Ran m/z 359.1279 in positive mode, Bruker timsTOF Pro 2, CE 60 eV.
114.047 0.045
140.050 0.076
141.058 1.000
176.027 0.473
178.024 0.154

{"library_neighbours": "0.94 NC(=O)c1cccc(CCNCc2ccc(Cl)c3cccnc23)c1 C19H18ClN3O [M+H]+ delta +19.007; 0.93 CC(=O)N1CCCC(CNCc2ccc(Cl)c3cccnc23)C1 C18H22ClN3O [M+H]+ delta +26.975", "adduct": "[M+H]+", "candidate_formulas": "C13H27O7PS (-2.5 ppm), C18H19ClN4O2 (+2.7 ppm), C9H20F5N4O3P (+3.6 ppm); 95 CHNOPSFCl formulas within 10 ppm", "formula": "C18H19ClN4O2", "fragments": "176.027 C10H7ClN+; 141.058 C10H7N+; 140.050 C10H6N+", "smiles": "CCN1C(=O)C2CN(Cc3c(Cl)ccc4cccnc34)CCN2C1=O"}
